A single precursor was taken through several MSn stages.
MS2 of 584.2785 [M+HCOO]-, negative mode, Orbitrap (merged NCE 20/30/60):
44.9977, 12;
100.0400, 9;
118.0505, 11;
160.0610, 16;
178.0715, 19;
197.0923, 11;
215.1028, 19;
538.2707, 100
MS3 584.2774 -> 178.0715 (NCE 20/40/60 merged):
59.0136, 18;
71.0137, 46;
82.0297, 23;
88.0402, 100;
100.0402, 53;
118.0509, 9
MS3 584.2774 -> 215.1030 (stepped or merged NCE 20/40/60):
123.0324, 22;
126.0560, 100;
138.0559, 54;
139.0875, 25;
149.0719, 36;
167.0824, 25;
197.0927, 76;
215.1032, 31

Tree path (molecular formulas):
C22H42N5O13- -(C16H30N4O8)-> C6H12NO5-
C22H42N5O13- -(C13H27N3O9)-> C9H15N2O4-
1. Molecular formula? C21H41N5O11
2. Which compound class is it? Carbohydrates and carbohydrate conjugates
3. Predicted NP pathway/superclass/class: Carbohydrates / Polyols / Amino cyclitols
4. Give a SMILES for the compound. CNC1C(OC2OC(CO)C(N)C(O)C2O)OC2CC(N)C(OC3C(N)CC(N)C(O)C3O)OC2C1O
5. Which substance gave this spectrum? apramycin
